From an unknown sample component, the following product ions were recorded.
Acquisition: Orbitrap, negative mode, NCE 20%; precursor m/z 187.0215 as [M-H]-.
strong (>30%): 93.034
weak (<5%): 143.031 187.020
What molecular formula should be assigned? C8H6F2O3. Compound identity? 2-(difluoromethoxy)benzoic acid. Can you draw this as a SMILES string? O=C(O)c1ccccc1OC(F)F.
